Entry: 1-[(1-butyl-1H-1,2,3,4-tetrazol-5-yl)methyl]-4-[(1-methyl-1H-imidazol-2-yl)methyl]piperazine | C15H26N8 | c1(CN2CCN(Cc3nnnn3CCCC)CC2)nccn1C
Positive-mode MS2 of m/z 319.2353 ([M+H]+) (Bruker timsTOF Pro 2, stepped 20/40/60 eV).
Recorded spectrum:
70.0651;41 C4H8N+,
82.0652;35 C5H8N+,
83.0602;82 C4H7N2+,
95.0607;1000 C5H7N2+,
97.0764;130 C5H9N2+,
98.0843;330 C5H10N2+,
99.0919;363 C5H11N2+,
109.0766;39 C6H9N2+,
111.0920;302 C6H11N2+,
136.0872;81 C7H10N3+,
150.1032;79 C8H12N3+,
153.1135;74 C7H13N4+,
193.1455;876 C10H17N4+,
209.1762;27,
237.1825;94 C11H21N6+,
319.2360;526 C15H27N8+
Ion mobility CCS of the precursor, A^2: 176.0
